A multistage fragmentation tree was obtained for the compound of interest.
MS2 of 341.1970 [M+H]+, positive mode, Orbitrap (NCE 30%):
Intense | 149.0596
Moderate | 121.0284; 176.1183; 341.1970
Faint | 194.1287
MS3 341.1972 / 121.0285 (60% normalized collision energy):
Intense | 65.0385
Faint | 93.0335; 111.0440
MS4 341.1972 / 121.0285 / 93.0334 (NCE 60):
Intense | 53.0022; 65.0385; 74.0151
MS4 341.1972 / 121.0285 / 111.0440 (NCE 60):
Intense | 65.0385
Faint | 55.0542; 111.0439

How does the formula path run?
C19H25N4O2+, minus C12H20N4 gives C7H5O2+, minus CO gives C6H5O+
Elemental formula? C19H24N4O2
Deduced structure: CCOc1ccc(C(=O)NC2CCCN(c3ccc(C)nn3)C2)cc1
